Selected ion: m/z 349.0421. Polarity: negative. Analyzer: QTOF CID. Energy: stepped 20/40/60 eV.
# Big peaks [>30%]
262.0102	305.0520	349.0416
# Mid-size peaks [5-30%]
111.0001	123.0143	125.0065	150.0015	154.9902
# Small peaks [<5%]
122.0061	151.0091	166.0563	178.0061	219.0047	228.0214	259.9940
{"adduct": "[M-H]-", "candidate_formulas": "C16H15ClN2O3S (+0.5 ppm), C12H16FN2O5PS (-2.2 ppm), C10H16ClN6O2PS (+3.5 ppm), C13H14F3N2O2PS (+8.0 ppm); 132 CHNOPSFCl formulas within 10 ppm", "formula": "C16H15ClN2O3S", "fragments": "305.0520 C15H14ClN2OS-, 262.0102 C13H9ClNOS-, 150.0015 C7H4NOS-", "neutral_losses": "CO2 (carbon dioxide) to 305.0520", "smiles": "c12sc(NC(=O)c3ccc(Cl)cc3)c(C(=O)O)c1CCN(C)C2"}
